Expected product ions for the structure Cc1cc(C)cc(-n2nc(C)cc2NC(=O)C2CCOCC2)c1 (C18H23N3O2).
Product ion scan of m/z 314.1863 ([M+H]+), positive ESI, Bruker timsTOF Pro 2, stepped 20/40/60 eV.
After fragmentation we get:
120.0814 ... 4
121.0890 ... 2
134.0973 ... 9
144.0813 ... 4
145.0789 ... 12
146.0846 ... 34
161.1080 ... 15
202.1346 ... 72
314.1871 ... 100
Collision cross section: 178.9
